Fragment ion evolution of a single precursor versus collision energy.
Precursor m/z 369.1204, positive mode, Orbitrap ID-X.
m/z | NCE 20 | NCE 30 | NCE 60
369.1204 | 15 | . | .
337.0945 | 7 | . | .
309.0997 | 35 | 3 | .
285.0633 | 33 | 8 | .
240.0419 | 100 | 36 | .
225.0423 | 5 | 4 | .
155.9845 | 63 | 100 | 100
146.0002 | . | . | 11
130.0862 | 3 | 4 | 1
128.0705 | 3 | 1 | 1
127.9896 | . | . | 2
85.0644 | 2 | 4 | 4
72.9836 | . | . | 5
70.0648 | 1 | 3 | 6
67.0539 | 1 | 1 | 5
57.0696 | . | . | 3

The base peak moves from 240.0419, C11H11ClNO3+, at the lowest energy to 155.9845, C6H3ClNO2+, at the highest.
{"adduct": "[M+H]+", "fragments": "309.0997 C15H18ClN2O3+, 285.0633 C12H14ClN2O4+, 240.0419 C11H11ClNO3+, 155.9845 C6H3ClNO2+", "formula": "C17H21ClN2O5", "smiles": "COC(=O)C1CCCN1C(=O)c1cnc(OC2CCOCC2)c(Cl)c1"}
